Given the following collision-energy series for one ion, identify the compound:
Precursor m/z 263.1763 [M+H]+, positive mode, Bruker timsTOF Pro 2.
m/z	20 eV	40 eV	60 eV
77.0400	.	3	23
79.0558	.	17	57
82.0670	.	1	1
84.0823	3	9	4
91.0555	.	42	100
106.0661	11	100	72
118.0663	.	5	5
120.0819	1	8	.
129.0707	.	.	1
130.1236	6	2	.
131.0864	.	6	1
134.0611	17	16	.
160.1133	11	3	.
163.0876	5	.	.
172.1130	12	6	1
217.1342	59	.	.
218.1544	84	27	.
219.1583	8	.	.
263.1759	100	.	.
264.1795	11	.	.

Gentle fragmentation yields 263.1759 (C15H23N2O2+) as the main ion, while stronger fragmentation makes 91.0555 (C7H7+) the main ion.
Q: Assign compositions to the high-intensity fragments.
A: 218.1544 C14H20NO+; 217.1342 C13H17N2O+; 172.1130 C12H14N+; 160.1133 C11H14N+; 134.0611 C8H8NO+; 106.0661 C7H8N+; 91.0555 C7H7+; 79.0558 C6H7+
Q: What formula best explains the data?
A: C15H22N2O2
Q: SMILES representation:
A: CCOC1CCN(C(C(N)=O)c2ccccc2)CC1
Q: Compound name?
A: 2-(4-ethoxypiperidin-1-yl)-2-phenylacetamide
